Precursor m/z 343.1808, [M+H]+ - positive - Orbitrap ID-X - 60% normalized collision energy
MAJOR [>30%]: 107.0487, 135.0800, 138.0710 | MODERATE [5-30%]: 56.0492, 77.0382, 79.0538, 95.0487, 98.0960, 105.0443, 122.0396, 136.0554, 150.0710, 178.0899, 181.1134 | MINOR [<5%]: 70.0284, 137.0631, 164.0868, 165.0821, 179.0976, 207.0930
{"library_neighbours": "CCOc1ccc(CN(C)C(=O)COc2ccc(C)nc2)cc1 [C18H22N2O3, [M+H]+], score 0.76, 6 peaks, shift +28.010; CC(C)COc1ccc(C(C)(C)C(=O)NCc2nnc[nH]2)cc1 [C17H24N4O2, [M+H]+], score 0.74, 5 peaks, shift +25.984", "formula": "C20H23FN2O2", "precursor_ion": "C20H24FN2O2+", "fragments": "181.1134 C10H14FN2+, 150.0710 C9H9FN+, 138.0710 C8H9FN+, 135.0800 C9H11O+, 107.0487 C7H7O+, 95.0487 C6H7O+, 79.0538 C6H7+, 77.0382 C6H5+", "rdbe": "10", "groups": "amide; aniline nitrogen; benzene ring; piperazine; aryl fluoride", "smiles": "CCC(Oc1ccccc1)C(=O)N1CCN(c2ccc(F)cc2)CC1"}
